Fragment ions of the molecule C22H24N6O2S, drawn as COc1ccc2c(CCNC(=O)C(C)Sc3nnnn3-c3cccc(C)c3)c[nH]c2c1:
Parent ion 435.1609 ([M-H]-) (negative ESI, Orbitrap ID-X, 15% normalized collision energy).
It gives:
High (30-100%): m/z 42.0092	131.0604	191.0381 [C8H7N4S-]	219.0580
Mid (5-30%): m/z 175.0611	245.1276 [C14H17N2O2-]	275.0834	392.1417	435.1587 [C22H23N6O2S-]
